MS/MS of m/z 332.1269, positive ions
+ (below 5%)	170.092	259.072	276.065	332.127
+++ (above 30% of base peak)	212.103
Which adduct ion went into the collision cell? [M+H]+
Neutral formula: C13H21N3O5S
Formula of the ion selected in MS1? C13H22N3O5S+
Functional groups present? amide, sulfone, piperidine
Elucidated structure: CC(C)(C)S(=O)(=O)CC(=O)N1CCCC(c2n[nH]c(=O)o2)C1
MS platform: Orbitrap ID-X
Collision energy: 15% (normalized)
